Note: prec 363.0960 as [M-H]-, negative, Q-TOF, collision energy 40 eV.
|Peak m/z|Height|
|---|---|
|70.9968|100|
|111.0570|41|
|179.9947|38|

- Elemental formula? C16H20N4O2S2
- Peak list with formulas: 179.9947 C8H6NS2-; 111.0570 C5H7N2O-
- Substructures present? amide, urea, pyrrolidine, thiophene, thiazole
- Proposed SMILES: CCNC(=O)N1CCC(NC(=O)c2sc(-c3ccsc3)nc2C)C1
- Annotated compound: N-[1-(ethylcarbamoyl)pyrrolidin-3-yl]-4-methyl-2-(thiophen-3-yl)-1,3-thiazole-5-carboxamide
